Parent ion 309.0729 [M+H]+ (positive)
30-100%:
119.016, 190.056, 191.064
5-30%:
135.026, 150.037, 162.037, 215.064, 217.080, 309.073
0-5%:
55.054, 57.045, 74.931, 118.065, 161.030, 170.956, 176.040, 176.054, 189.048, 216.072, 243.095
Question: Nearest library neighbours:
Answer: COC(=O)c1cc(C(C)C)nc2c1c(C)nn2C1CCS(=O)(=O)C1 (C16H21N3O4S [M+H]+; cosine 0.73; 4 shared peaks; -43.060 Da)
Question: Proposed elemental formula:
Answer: C14H16N2O2S2
Question: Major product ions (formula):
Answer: 191.064 C10H11N2S+, 190.056 C10H10N2S+, 119.016 C4H7O2S+
Question: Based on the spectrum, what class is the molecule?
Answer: Organic nitrogen compounds > Organonitrogen compounds > Amines
Question: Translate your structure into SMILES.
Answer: CN(c1nc(-c2ccccc2)cs1)C1CCS(=O)(=O)C1
Question: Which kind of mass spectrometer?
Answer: Orbitrap ID-X
Question: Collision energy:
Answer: NCE 45%
